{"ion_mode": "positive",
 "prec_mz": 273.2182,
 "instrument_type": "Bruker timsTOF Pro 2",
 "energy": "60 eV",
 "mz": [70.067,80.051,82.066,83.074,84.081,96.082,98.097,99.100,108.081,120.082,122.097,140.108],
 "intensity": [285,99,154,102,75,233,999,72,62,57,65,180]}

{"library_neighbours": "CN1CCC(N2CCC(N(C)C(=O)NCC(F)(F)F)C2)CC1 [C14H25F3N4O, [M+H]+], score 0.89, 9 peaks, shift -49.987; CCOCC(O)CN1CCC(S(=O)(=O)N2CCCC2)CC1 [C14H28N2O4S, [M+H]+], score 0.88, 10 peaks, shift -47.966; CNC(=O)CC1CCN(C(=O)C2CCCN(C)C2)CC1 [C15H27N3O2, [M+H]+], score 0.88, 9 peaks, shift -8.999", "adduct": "[M+H]+", "candidate_formulas": "C14H28N2O3 (+3.4 ppm), C12H25FN6 (-5.7 ppm)", "formula": "C14H28N2O3", "fragments": "140.108 C8H14NO+; 98.097 C6H12N+; 96.082 C6H10N+; 84.081 C5H10N+; 83.074 C5H9N+; 82.066 C5H8N+; 80.051 C5H6N+; 70.067 C4H8N+", "diagnostic_ions": "84.081 = tetrahydropyridinium (piperidine type)", "rdbe": "2", "smiles": "CCOCC(O)CN1CCC(NC(=O)C(C)C)CC1"}
